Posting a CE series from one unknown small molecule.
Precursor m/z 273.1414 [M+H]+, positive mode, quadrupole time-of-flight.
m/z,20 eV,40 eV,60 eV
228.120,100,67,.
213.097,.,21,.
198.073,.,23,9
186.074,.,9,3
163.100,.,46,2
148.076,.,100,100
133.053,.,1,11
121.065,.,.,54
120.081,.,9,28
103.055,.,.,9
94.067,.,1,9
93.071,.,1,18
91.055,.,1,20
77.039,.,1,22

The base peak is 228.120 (C12H16F2NO+) when the collision energy is low and 148.076 (C9H10NO+) when it is high.
- Fragmentation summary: 228.120 C12H16F2NO+; 213.097 C11H13F2NO+; 198.073 C10H10F2NO+; 163.100 C10H13NO+; 148.076 C9H10NO+; 133.053 C8H7NO+; 121.065 C8H9O+; 120.081 C8H10N+
- Which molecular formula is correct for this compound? C13H18F2N2O2
- SMILES: CCC(Nc1ccc(C)c(OCC(F)F)c1)C(N)=O
- Common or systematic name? 2-{[3-(2,2-difluoroethoxy)-4-methylphenyl]amino}butanamide
